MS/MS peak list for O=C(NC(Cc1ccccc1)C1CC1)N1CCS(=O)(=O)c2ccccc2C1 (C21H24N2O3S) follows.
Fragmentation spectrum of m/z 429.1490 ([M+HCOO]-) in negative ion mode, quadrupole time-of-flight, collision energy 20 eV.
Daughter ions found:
132.081 19 C9H10N-
196.044 90 C9H10NO2S-
319.181 11 C21H23N2O-
383.143 100 C21H23N2O3S-
Ion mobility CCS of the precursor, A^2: 194.2
